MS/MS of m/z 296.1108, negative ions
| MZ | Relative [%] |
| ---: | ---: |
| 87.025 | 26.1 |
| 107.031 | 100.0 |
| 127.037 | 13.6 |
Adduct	[M-H]-
Formula	C15H17F2NO3
Fragments	127.037 C7H5F2-, 107.031 C7H4F-, 87.025 C7H3-
Smiles	O=C(O)CC1CCCCN1C(=O)c1ccc(C(F)F)cc1
Instrument	Bruker timsTOF Pro 2
Collision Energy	60 eV
Ccs	171.4
